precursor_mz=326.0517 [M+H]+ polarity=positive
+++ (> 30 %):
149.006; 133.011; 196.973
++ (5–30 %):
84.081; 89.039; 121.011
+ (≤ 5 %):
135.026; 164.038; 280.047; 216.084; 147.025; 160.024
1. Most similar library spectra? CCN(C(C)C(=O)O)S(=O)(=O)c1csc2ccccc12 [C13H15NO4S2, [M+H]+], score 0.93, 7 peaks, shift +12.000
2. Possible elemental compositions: C14H15NO4S2 (+0.5 ppm), C19H13Cl2N (+5.9 ppm), C12H12FN5OS2 (-7.1 ppm), C9H13FN3O7P (-9.5 ppm); 78 CHNOPSFCl formulas within 10 ppm
3. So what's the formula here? C14H15NO4S2
4. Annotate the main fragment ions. 196.973 C8H5O2S2+; 133.011 C8H5S+; 84.081 C5H10N+
5. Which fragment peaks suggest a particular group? 84.081 = tetrahydropyridinium (piperidine type)
6. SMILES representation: O=C(O)C1CCCCN1S(=O)(=O)c1csc2ccccc12
7. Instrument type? Bruker timsTOF Pro 2
8. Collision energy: 40 eV
9. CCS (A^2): 175.4
